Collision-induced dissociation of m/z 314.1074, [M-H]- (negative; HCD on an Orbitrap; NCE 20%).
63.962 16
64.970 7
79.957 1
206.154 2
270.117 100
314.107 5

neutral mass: 315.1140
formula: C14H21NO5S
groups: carboxylic acid; amide; sulfone
smiles: O=C(O)C1(C(=O)NCC2CCS(=O)(=O)C2)CC2(CCC2)C1
